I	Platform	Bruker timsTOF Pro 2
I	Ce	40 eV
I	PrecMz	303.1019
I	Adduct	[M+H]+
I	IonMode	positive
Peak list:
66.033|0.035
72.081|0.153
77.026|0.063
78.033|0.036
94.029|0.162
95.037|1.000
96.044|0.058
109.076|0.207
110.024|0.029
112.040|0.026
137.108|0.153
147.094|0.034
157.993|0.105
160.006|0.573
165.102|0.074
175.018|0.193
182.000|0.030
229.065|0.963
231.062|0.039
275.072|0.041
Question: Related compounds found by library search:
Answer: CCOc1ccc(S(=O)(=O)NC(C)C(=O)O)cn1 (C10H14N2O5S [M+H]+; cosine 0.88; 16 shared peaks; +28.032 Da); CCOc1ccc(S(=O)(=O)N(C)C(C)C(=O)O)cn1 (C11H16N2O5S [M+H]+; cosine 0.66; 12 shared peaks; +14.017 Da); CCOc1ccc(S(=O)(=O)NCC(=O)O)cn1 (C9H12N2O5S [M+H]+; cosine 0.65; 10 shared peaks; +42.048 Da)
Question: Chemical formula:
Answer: C12H18N2O5S
Question: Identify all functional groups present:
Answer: carboxylic acid; sulfonamide; pyridine
Question: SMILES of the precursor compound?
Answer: CCOc1ccc(S(=O)(=O)NC(C(=O)O)C(C)C)cn1
